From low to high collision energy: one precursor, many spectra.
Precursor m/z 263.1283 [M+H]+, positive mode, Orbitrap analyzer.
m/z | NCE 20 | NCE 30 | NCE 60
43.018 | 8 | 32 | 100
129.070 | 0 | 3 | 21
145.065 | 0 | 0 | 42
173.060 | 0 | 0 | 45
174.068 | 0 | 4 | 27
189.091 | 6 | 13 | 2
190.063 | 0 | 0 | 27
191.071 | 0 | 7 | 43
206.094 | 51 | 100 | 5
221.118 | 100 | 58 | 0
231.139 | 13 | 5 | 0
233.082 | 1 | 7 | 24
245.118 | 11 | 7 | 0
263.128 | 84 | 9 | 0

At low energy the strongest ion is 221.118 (C13H17O3+), but at high energy 43.018 (C2H3O+) outgrows it.
- Interpreted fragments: 245.118 C15H17O3+; 233.082 C13H13O4+; 231.139 C15H19O2+; 221.118 C13H17O3+; 206.094 C12H14O3+; 191.071 C11H11O3+; 190.063 C11H10O3+; 189.091 C12H13O2+
- Provide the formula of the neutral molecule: C15H18O4
- Compound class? Organoheterocyclic compounds > Benzopyrans > 1-benzopyrans
- Which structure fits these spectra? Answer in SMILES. COc1cc(C(C)=O)c(OC)c2c1OC(C)(C)C=C2
- Chemical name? Ethanone, 1-(5,8-dimethoxy-2,2-dimethyl-2H-1-benzopyran-6-yl)-
